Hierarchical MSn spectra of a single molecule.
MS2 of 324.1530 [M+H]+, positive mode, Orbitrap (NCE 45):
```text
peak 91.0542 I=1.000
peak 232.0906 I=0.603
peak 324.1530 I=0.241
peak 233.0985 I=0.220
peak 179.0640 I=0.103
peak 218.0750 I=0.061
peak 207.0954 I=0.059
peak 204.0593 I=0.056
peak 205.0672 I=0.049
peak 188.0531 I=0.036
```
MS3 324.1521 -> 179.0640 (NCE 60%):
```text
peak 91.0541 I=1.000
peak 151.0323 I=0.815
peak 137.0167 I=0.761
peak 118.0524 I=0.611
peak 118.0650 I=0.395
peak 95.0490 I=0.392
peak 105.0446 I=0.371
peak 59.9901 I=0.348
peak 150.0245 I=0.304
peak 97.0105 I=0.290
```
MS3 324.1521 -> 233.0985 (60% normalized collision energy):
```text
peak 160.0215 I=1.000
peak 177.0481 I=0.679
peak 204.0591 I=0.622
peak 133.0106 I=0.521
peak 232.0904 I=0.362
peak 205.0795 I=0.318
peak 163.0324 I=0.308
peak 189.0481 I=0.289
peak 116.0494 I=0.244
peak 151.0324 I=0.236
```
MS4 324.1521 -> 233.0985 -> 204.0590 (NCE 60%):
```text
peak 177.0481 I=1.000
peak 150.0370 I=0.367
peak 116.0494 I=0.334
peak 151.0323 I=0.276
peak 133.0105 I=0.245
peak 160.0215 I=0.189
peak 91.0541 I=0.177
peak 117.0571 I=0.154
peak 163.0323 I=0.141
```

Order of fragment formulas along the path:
C19H22N3S+ -(C7H7)-> C12H15N3S+ -(C2H5)-> C10H10N3S+
{"formula": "C19H21N3S", "smiles": "c12c(N(CC)Cc3ccccc3)ncnc1sc1c2CCCC1"}
